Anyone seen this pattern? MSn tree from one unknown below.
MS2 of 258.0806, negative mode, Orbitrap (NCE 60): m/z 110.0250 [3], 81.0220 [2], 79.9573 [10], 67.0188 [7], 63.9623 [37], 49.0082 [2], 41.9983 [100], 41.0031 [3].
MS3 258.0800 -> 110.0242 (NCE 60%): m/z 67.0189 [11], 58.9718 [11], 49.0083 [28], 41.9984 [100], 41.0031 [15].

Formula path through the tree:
C11H16NO4S- -(C6H12O2S)-> C5H4NO2-
Q: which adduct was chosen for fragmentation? [M-H]-. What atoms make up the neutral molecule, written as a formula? C11H17NO4S. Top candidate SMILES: CCC(CC)CS(=O)(=O)NC(=O)c1ccco1.
